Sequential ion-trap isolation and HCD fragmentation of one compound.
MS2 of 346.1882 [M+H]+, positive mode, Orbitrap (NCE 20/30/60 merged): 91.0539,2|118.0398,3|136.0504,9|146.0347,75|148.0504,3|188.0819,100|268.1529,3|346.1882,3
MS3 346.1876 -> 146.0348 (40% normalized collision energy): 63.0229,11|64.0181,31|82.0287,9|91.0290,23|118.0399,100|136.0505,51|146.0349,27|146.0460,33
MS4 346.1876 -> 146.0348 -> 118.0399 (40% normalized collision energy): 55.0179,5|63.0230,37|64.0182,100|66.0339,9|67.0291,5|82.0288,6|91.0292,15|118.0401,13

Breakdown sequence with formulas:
C17H24N5O3+ -(C10H20N2O2)-> C7H4N3O+ -(CO)-> C6H4N3+
1. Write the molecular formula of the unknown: C17H23N5O3
2. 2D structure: COCC(=O)N1CCN(C(=O)c2cnc3c(cnn3C(C)C)c2)CC1
